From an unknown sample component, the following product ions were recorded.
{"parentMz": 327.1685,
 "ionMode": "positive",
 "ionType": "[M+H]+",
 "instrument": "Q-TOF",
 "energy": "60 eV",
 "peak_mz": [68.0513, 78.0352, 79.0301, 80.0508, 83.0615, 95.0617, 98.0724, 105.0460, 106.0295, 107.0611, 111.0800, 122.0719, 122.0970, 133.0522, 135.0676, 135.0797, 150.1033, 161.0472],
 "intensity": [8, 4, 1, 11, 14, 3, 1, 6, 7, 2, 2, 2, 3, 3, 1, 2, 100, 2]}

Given [M+H]+, one obtains M = 327.1685 - 1.0073 = 326.1612 Da.
Accurate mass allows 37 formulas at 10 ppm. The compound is C15H18N8O (+2.7 ppm, 11 rings plus double bonds).
So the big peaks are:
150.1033 C8H12N3+, loss of C7H7N5O
105.0460 C6H5N2+, loss of C9H14N6O
83.0615 C4H7N2+, loss of C11H12N6O
80.0508 C5H6N+, loss of C10H13N7O
68.0513 C4H6N+, loss of C11H13N7O
Portions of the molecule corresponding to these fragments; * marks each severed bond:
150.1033 *C1CCCn2nc(CC)nc21
Our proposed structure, CCc1nc2n(n1)CCCC2NC(=O)Nc1ccc2[nH]nnc2c1, matches the formula C15H18N8O.
